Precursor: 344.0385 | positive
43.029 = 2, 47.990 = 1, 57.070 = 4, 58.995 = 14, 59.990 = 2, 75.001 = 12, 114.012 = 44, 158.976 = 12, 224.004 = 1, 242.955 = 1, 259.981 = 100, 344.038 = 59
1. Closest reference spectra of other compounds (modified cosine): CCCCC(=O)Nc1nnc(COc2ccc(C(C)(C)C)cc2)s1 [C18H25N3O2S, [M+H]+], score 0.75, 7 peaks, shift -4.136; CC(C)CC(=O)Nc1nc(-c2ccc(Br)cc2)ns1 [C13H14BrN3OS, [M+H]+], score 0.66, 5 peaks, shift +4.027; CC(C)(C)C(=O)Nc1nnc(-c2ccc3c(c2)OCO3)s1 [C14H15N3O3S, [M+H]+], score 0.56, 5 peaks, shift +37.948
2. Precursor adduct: [M+H]+
3. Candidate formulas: C14H15Cl2N3OS (-0.2 ppm), C12H5N7O6 (+3.2 ppm), C14H11F2NO5S (-4.0 ppm), C12H14ClN5OS2 (-4.7 ppm), C15H16Cl2NO2P (+4.8 ppm); 57 CHNOPSFCl formulas within 5 ppm
4. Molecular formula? C14H15Cl2N3OS
5. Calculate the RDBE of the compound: 8
6. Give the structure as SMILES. CCCCC(=O)Nc1nnc(Cc2ccc(Cl)cc2Cl)s1
7. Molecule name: N-[5-(2,4-dichlorobenzyl)-1,3,4-thiadiazol-2-yl]pentanamide
8. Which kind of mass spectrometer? Orbitrap ID-X
9. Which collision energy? merged NCE 20/30/60
